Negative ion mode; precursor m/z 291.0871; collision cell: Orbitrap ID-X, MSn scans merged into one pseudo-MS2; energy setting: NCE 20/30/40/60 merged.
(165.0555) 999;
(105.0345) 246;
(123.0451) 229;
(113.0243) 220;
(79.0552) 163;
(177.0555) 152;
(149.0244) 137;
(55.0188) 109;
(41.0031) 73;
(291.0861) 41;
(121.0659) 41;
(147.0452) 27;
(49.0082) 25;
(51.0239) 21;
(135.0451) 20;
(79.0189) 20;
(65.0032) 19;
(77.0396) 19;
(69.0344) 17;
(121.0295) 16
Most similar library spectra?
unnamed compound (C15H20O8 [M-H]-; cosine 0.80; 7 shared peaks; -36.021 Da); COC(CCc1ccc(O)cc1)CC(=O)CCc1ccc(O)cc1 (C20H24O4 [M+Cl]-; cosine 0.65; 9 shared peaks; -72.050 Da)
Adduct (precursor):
[M-H]-
Deduce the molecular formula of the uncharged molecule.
C15H16O6
